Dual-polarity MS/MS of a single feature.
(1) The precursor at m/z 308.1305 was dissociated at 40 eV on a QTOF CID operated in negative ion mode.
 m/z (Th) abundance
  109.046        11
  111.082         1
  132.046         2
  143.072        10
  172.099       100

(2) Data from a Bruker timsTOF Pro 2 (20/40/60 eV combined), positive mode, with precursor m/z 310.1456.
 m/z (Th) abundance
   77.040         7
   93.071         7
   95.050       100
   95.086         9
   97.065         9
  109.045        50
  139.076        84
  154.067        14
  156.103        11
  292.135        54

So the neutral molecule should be 309.1378 from 308.1305 as [M-H]-, 309.1383 from 310.1456 as [M+H]+.
Formula: C16H20FNO4
Fragments: from the [M+H]+ precursor, 292.135 C16H19FNO3+; 156.103 C8H14NO2+; 154.067 C8H9FNO+; 109.045 C7H6F+; 97.065 C6H9O+
Smiles: O=C(Cc1ccccc1F)NCC(C(=O)O)C1CCOCC1
